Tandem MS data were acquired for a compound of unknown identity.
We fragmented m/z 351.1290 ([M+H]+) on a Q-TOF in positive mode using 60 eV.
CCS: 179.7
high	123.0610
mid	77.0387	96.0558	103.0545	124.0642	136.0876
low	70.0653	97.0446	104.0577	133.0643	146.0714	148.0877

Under [M+H]+, neutral M equals 351.1290 - 1.0073 = 350.1217 Da.
Got 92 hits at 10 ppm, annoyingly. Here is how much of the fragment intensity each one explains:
C16H19FN4O2S +1.3 ppm, 100%
C13H20F2N4O3S -2.0 ppm, 100%
C15H21ClF2N2O3 +2.4 ppm, 100%
C11H14F4N8O -2.7 ppm, 100%
C13H17F3N4O4 +4.4 ppm, 100%
The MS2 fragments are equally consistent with C16H19FN4O2S and with C11H14F4N8O; C16H19FN4O2S is the formula (+1.3 ppm, RDBE 9).
Fragment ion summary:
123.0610 C8H8F+, loss of C8H12N4O2S
103.0545 C8H7+, loss of C8H13FN4O2S
97.0446 C6H6F+, loss of C10H14N4O2S
96.0558 C4H6N3+, loss of C12H14FNO2S
77.0387 C6H5+, loss of C10H15FN4O2S; phenyl
70.0653 C4H8N+, loss of C12H12FN3O2S; pyrrolinium (proline/pyrrolidine immonium)
Substructure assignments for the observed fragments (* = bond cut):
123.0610 *Cc1ccc(C)cc1F
103.0545 *Cc1ccc(C)cc1*
97.0446 *c1ccc(*)c(F)c1
96.0558 *Nc1ccc(*)nn1
Record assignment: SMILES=Cc1ccc(CS(=O)(=O)Nc2ccc(C3CCCN3)nn2)c(F)c1; formula=C16H19FN4O2S
